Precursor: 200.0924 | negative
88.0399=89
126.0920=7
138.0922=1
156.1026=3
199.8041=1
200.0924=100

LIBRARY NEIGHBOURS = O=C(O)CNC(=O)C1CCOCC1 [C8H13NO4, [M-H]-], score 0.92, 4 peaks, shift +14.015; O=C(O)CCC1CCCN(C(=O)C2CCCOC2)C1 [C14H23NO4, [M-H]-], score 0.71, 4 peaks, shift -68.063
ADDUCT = [M-H]-
FORMULA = C9H15NO4
FRAGMENTS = 126.0920 C7H12NO-, 88.0399 C3H6NO2-
RDBE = 3
SMILES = CC(NC(=O)C1CCOCC1)C(=O)O
INSTRUMENT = Orbitrap ID-X
COLLISION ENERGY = 20% (normalized)
